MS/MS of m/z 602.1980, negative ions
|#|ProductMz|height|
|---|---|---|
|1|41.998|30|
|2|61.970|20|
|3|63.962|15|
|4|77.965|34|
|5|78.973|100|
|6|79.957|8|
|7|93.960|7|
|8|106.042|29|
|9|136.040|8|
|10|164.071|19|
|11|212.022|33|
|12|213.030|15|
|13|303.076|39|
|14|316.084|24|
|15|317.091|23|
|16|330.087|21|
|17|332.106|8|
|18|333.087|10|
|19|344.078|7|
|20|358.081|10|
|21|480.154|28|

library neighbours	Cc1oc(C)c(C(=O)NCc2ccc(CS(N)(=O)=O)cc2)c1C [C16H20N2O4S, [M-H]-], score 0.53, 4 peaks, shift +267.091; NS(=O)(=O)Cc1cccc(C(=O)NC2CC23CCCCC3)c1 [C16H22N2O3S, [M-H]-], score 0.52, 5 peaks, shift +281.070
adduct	[M-H]-
formula	C32H33N3O7S
fragments	78.973 HNO2S-; 77.965 NO2S-; 41.998 CNO-
diagnostic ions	41.998 = cyanate
class	Quinolines and derivatives / Pyrroloquinolines
smiles	CCOc1c2c(c(OCC)c3ncccc13)CN(c1ccc(CS(=O)(=O)NC(=O)Cc3ccccc3OC)cc1C)C2=O
instrument	Orbitrap ID-X
collision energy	60% (normalized)
